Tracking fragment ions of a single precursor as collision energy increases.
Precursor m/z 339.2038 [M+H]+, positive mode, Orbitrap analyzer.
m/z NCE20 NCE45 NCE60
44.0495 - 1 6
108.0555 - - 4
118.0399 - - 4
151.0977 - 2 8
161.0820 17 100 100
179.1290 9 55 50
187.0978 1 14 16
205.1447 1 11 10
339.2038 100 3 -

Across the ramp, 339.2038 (C17H23N8+) is the base peak at the low end and 161.0820 (C8H9N4+) at the high end.
- Annotated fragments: 205.1447 C11H17N4+, 187.0978 C10H11N4+, 179.1290 C9H15N4+, 161.0820 C8H9N4+
- Provide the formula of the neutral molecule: C17H22N8
- Structural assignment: CCNc1cc(C)nc(N2CCN(c3ncnc4[nH]ccc34)CC2)n1
- Name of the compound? N-ethyl-6-methyl-2-(4-{7H-pyrrolo[2,3-d]pyrimidin-4-yl}piperazin-1-yl)pyrimidin-4-amine
